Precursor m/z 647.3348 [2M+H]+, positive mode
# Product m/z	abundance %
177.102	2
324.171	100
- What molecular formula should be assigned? C19H21N3O2
- Which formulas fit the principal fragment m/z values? 324.171 C19H22N3O2+
- Please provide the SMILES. CC(=O)Nc1cccc(NC2CCN(c3ccc(C)cc3)C2=O)c1
- Instrument: Bruker timsTOF Pro 2
- CE: 20 eV
- Collision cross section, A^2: 247.9
